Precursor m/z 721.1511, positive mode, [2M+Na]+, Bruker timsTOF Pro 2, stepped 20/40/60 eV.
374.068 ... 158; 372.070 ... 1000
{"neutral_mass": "349.0805", "formula": "C14H15ClF3N3O2", "precursor_ion": "C28H30Cl2F6N6NaO4+"}
